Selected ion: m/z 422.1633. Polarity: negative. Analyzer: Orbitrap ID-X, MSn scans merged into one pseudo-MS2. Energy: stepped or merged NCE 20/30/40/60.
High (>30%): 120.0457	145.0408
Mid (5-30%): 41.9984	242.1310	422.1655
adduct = [M-H]-
formula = C22H22FN5O3
fragments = 145.0408 C8H5N2O-, 120.0457 C7H6NO-, 41.9984 CNO-
smiles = NC(=O)c1cc(NC(=O)N2CCCCCC2c2noc(-c3ccccc3)n2)ccc1F
